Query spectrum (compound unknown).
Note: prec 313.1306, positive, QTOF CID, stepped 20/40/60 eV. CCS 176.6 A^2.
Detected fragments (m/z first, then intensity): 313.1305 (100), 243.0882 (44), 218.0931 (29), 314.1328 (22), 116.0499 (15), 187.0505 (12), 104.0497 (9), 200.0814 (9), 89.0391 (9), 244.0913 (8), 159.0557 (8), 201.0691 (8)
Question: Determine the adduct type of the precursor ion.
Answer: [M+H]+
Question: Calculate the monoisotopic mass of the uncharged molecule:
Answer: 312.1222
Question: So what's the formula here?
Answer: C16H16N4O3
Question: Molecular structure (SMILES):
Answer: Cc1noc2nc(C3CC3)cc(-c3nc(C4CCOC4)no3)c12
